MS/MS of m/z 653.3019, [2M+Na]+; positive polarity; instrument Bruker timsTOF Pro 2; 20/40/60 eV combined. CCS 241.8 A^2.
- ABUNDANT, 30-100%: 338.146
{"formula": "C15H20F3N3O"}
